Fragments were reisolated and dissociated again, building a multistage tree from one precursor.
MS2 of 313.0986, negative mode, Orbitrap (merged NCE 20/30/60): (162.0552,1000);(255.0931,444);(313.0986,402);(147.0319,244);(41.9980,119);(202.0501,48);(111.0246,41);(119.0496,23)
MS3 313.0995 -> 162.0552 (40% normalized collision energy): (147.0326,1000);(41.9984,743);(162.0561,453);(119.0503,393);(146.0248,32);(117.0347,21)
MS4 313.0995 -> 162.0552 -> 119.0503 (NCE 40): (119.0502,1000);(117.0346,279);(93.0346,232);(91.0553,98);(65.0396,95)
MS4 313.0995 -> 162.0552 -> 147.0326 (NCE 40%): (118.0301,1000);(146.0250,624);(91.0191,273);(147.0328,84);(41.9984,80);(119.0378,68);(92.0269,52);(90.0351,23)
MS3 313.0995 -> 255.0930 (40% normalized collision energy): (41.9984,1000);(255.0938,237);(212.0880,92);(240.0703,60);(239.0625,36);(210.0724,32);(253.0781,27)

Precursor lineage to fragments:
C17H14FN2O3- -(C8H6FNO)-> C9H8NO2- -(CHNO)-> C8H7O-
C17H14FN2O3- -(C8H6FNO)-> C9H8NO2- -(CH3)-> C8H5NO2-
C17H14FN2O3- -(C2H2O2)-> C15H12FN2O-
ADDUCT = [M-H]-
FORMULA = C17H15FN2O3
SMILES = O=C(COc1cccc2c1CCNC2=O)Nc1ccc(F)cc1
